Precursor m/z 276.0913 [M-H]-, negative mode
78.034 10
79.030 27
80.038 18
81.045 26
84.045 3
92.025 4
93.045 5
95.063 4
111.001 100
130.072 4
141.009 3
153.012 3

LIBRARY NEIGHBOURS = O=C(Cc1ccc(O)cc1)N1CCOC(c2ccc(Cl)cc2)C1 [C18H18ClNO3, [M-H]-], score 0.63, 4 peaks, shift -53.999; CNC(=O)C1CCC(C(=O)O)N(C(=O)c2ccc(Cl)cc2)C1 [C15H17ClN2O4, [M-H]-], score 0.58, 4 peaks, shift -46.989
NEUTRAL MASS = 277.0982
FORMULA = C14H16ClN3O
PRECURSOR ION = C14H15ClN3O-
FRAGMENTS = 111.001 C6H4Cl-, 95.063 C5H7N2-, 93.045 C5H5N2-, 92.025 C4H2N3-, 81.045 C4H5N2-, 80.038 C4H4N2-, 79.030 C4H3N2-, 78.034 C5H4N-
SMILES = Clc1ccc(C2CN(Cc3c[nH]cn3)CCO2)cc1
NAME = (2S)-2-(4-chlorophenyl)-4-[(1H-imidazol-4-yl)methyl]morpholine
INSTRUMENT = Bruker timsTOF Pro 2
COLLISION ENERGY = 60 eV
